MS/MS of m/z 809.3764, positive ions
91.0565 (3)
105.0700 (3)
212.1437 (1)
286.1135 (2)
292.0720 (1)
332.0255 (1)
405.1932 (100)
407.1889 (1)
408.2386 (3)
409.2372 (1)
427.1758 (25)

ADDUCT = [2M+H]+
NEUTRAL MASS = 404.1848
FORMULA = C23H24N4O3
GROUPS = amide; lactam; benzene ring
SMILES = O=C(Cc1noc(C2CC(=O)N(Cc3ccccc3)C2)n1)NCCc1ccccc1
INSTRUMENT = Bruker timsTOF Pro 2
COLLISION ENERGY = 40 eV
CCS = 272.2
